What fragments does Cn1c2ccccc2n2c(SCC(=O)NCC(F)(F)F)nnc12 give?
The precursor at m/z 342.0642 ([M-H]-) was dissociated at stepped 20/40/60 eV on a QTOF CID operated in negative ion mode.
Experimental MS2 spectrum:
m/z: 129.034; Int: 0.04 / m/z: 156.044; Int: 1.00 / m/z: 169.988; Int: 0.02 / m/z: 171.068; Int: 0.72 <C9H7N4-> /
m/z: 203.040; Int: 0.14 <C9H7N4S-> / m/z: 209.071; Int: 0.03 / m/z: 229.077; Int: 0.14 / m/z: 254.051; Int: 0.06 /
m/z: 282.046; Int: 0.13 <C13H8N5OS-> / m/z: 342.063; Int: 0.07 <C13H11F3N5OS->
